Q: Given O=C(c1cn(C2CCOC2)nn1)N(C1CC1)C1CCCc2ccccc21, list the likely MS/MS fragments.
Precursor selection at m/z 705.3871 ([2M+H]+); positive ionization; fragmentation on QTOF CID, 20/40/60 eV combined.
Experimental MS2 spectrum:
131.086 (20, C10H11+), 223.120 (100, C10H15N4O2+), 225.127 (13)
